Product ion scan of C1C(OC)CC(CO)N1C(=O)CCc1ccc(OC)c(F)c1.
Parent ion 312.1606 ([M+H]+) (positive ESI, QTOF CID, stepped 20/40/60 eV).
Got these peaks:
# High (over 30%)
132.1024, 139.0562, 312.1611
# Mid (5 to 30%)
100.0762, 82.0656, 114.0920
# Low (up to 5%)
105.0342, 77.0391, 294.1504, 80.0498, 153.0721, 96.0375, 109.0451
